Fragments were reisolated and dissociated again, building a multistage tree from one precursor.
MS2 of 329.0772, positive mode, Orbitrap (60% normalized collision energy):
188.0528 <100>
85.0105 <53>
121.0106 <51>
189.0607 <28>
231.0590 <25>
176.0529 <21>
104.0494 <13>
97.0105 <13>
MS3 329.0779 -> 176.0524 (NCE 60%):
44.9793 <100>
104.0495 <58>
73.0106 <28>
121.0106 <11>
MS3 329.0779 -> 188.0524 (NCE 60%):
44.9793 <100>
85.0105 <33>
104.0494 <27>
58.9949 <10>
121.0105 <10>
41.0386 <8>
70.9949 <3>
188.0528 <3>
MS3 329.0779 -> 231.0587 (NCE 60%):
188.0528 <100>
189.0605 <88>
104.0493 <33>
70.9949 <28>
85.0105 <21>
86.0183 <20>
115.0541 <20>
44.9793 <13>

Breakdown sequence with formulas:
C17H17N2OS2+ -(C7H7NOS)-> C10H10NS+
C17H17N2OS2+ -(C6H7NOS)-> C11H10NS+
C17H17N2OS2+ -(C5H6S)-> C12H11N2OS+
1. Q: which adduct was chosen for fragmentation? [M+H]+
2. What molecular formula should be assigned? C17H16N2OS2
3. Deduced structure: s1cccc1CC(=O)NCc1sc(-c2ccccc2)nc1C
